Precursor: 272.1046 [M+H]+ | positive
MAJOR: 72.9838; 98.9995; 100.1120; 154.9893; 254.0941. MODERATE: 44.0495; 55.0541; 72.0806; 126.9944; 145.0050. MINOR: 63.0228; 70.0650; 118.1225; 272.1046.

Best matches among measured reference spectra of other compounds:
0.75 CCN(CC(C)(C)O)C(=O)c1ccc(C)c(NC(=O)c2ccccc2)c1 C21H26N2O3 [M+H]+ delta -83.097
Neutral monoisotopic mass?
271.0975
Formula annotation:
C13H18ClNO3
Give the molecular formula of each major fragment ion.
254.0941 C13H17ClNO2+, 154.9893 C7H4ClO2+, 100.1120 C6H14N+, 98.9995 C5H4Cl+, 55.0541 C4H7+
Any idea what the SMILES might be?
CCN(CC(C)(C)O)C(=O)c1cc(Cl)ccc1O
Which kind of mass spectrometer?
Orbitrap ID-X, MSn scans merged into one pseudo-MS2
Which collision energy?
NCE 15/20/40/60 merged
